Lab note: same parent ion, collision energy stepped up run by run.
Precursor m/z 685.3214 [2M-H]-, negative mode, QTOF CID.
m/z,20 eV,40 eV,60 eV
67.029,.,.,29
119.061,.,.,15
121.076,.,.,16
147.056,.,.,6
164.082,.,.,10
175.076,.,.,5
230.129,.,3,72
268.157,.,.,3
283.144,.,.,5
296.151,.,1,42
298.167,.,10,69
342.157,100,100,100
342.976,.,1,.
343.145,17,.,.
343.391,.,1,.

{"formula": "C17H21N5O3", "smiles": "O=C(O)c1cnn(C2CCN(C(=O)c3cc(C4CC4)n(C)n3)CC2)c1"}
